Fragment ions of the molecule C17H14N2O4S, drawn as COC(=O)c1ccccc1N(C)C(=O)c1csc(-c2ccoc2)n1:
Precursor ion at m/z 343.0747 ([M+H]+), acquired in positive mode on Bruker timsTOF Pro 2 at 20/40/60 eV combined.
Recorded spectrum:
106.029 17
122.007 5 C6H4NS+
150.002 21 C7H4NOS+
177.997 100 C8H4NO2S+
196.007 4
267.074 3
311.049 48 C16H11N2O3S+
343.075 12 C17H15N2O4S+
